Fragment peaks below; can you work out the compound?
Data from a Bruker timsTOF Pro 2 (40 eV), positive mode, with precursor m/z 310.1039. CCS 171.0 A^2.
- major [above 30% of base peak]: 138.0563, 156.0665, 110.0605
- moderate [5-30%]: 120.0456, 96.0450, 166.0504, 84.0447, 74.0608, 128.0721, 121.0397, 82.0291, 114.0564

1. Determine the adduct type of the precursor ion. [M+H]+
2. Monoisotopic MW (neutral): 309.0961
3. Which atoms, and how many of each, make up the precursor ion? C13H16N3O6+
4. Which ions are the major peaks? 156.0665 C7H10NO3+; 138.0563 C7H8NO2+; 128.0721 C6H10NO2+; 120.0456 C7H6NO+; 110.0605 C6H8NO+; 96.0450 C5H6NO+; 84.0447 C4H6NO+; 74.0608 C3H8NO+
5. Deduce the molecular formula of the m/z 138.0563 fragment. C7H8NO2+
6. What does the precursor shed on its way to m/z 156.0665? C6H6N2O3
7. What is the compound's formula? C13H15N3O6
8. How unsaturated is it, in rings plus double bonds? 8
9. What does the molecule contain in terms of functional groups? carboxylic acid; amide; alcohol; furan
10. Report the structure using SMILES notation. CC(O)(CNC(=O)CCc1nc(-c2ccco2)no1)C(=O)O
